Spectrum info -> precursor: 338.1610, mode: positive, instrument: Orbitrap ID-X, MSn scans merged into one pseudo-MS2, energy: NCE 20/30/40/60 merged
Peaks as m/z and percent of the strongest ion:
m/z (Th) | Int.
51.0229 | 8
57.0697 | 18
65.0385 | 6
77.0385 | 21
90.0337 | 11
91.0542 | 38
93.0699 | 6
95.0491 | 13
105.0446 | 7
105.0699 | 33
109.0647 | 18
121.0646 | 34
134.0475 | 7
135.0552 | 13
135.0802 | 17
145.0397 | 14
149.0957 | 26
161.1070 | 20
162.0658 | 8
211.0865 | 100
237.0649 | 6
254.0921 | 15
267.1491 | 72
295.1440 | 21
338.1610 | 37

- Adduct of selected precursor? [M+H]+
- Based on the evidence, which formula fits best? C18H19N5O2
- Connectivity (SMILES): CC(C)(C)c1ccc(Oc2nnnn2-c2ccc(C(N)=O)cc2)cc1
